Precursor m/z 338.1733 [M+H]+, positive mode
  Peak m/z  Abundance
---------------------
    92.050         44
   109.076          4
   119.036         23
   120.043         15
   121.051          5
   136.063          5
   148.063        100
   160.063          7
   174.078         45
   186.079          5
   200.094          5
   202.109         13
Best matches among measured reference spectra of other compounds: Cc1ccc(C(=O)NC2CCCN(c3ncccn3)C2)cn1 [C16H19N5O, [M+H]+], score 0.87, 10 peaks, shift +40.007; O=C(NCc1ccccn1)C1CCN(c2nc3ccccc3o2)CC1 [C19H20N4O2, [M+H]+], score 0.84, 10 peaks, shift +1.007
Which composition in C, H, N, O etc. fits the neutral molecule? C17H19N7O
Identify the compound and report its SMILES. O=C(NCc1cccnc1)C1CCN(c2ncnc3[nH]ncc23)CC1
Which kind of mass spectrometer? Bruker timsTOF Pro 2
CE: 60 eV
Collision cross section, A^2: 171.8
